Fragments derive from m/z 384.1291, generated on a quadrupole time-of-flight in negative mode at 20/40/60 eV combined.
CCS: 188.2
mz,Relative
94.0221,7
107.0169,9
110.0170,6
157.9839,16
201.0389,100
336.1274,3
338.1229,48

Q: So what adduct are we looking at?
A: [M+HCOO]-
Q: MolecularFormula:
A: C17H22FNO3S
Q: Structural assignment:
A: Fc1ccc(S(=O)(=O)C(C)C)cc1C(=O)NCC1CC=CCC1
